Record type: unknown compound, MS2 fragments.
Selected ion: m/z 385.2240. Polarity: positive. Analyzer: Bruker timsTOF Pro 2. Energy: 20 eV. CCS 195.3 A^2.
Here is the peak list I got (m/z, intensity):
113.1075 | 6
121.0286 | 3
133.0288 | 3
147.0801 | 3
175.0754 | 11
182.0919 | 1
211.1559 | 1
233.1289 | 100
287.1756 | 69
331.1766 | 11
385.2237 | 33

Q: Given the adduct [M+H]+, what is the neutral mass? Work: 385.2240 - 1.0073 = 384.2167 Da.
58 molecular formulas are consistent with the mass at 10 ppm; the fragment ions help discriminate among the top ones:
C12H30FN8O3P +1.2 ppm, 92%
C21H28N4O3 +1.5 ppm, 98%
C16H29ClN8O +3.7 ppm, 93%
C15H29N8O2P +4.2 ppm, 93%
C14H25FN10O2 +5.5 ppm, 94%
Note: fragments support C21H28N4O3 best. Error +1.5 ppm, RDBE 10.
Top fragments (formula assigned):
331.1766 C17H23N4O3+, loss of C4H6
287.1756 C17H23N2O2+, loss of C4H6N2O
233.1289 C13H17N2O2+, loss of C8H12N2O
175.0754 C11H11O2+, loss of C10H18N4O
121.0286 C7H5O2+, loss of C14H24N4O
113.1075 C6H13N2+, loss of C15H16N2O3
Give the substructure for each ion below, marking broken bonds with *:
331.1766 *Oc1ccccc1C(=O)N1CCN(C(C)c2nc(CC)no2)CC1
287.1756 *C(C)N1CCN(C(=O)c2ccccc2OCC2CC2)CC1
233.1289 *Oc1ccccc1C(=O)N1CCN(C(*)C)CC1
175.0754 *C(=O)c1ccccc1OCC1CC1
Formula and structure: C21H28N4O3; CCc1noc(C(C)N2CCN(C(=O)c3ccccc3OCC3CC3)CC2)n1
